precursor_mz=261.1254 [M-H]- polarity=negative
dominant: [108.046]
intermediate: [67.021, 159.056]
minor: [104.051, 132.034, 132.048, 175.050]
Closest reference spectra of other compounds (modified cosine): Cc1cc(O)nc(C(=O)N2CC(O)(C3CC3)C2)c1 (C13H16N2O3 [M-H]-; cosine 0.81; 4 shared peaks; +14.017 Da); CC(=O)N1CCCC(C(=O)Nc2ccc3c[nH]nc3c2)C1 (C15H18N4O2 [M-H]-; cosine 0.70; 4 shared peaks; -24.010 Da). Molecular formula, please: C14H18N2O3. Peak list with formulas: 159.056 C9H7N2O-; 108.046 C6H6NO-; 104.051 C7H6N-. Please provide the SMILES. Cc1ccc(C(=O)N2CCOC3CCCC32)c(=O)[nH]1. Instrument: Bruker timsTOF Pro 2. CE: 60 eV. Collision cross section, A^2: 162.5.
